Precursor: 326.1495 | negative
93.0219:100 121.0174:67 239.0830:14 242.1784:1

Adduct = [M-H]-
Formula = C18H21N3O3
Neutral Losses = C4H9NO (morpholine) to 239.0830
Smiles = O1CCN(CC(NC(=O)c2ccc(O)nc2)c2ccccc2)CC1
Instrument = Bruker timsTOF Pro 2
Collision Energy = 40 eV
Ccs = 191.7
